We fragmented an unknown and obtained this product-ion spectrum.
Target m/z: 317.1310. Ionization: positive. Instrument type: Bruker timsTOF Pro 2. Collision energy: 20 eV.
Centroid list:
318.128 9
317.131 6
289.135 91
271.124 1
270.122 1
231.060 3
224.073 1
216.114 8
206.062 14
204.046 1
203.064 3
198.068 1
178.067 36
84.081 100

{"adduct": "[M+H-H2O]+", "formula": "C17H19FN2O4", "smiles": "CC(C(=O)O)N(C(=O)C1CCN(c2ccc(F)cc2)C1=O)C1CC1"}
